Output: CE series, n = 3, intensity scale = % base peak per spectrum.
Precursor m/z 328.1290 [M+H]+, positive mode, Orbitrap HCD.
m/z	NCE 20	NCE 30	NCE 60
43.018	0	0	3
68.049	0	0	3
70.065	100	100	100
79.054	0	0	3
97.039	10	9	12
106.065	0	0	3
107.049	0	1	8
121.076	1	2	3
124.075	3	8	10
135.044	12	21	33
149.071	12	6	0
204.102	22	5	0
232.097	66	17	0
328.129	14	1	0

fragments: 232.097 C13H14NO3+, 204.102 C12H14NO2+, 149.071 C8H9N2O+, 135.044 C8H7O2+, 97.039 C4H5N2O+, 70.065 C4H8N+
formula: C17H17N3O4
smiles: C1CC(Oc2cccnn2)CN1C(=O)C1COc2ccccc2O1
